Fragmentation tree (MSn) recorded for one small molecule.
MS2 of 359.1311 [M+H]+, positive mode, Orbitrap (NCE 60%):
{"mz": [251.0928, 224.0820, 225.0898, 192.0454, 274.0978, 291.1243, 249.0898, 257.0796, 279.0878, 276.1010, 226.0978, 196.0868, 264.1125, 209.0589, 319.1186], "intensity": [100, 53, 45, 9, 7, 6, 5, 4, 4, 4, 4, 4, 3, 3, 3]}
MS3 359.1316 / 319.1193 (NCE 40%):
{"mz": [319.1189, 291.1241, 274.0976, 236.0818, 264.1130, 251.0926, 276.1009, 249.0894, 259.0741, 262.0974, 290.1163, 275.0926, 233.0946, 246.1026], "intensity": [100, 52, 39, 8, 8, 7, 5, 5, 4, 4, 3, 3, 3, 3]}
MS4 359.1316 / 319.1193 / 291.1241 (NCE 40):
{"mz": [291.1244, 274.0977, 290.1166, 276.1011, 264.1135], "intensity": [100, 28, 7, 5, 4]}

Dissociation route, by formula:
C18H17F2N4O2+, minus F2H2 gives C18H15N4O2+, minus CO gives C17H15N4O+
From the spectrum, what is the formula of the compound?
C18H16F2N4O2
Structure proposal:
Cn1c(=O)[nH]c2ncc(-c3cccc(C(=O)NC4(C(F)F)CC4)c3)cc21
Proper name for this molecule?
N-[1-(difluoromethyl)cyclopropyl]-3-{1-methyl-2-oxo-1H,2H,3H-imidazo[4,5-b]pyridin-6-yl}benzamide
